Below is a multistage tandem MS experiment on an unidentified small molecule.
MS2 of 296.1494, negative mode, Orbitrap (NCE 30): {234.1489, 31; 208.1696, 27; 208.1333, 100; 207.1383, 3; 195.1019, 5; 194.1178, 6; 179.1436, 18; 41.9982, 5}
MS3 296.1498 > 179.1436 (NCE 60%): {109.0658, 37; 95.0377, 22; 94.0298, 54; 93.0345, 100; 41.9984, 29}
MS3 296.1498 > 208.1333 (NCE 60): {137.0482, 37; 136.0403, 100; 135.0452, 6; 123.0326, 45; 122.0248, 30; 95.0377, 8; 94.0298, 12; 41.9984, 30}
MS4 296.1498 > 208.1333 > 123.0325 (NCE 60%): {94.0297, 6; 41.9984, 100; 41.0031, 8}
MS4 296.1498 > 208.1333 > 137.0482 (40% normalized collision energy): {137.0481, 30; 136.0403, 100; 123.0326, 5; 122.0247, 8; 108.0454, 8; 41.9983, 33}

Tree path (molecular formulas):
C15H22NO5- -(C3H4O3)-> C12H18NO2- -(C6H13)-> C6H5NO2-
C15H22NO5- -(C3H4O3)-> C12H18NO2- -(C5H11)-> C7H7NO2-
Precursor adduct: [M-H]-. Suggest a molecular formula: C15H23NO5. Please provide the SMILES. CCCCCCC1=C(C)C(=O)N(C(C(=O)O)C(C)O)C1=O. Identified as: 2-(3-hexyl-4-methyl-2,5-dioxopyrrol-1-yl)-3-hydroxybutanoic acid.
